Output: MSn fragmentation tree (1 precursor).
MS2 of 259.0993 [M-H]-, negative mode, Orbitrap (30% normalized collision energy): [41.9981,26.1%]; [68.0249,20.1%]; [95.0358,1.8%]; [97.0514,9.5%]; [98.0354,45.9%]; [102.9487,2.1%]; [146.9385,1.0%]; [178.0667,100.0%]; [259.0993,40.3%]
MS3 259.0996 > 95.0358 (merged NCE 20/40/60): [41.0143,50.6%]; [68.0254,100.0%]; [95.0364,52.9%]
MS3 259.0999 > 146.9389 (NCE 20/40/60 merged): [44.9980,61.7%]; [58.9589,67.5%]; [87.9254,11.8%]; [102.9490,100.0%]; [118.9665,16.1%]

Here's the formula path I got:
C13H12FN4O- -(C10H9FO)-> C3H3N4-
Formula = C13H13FN4O
Smiles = O=C(NCc1ncn[nH]1)C1CC1c1ccc(F)cc1
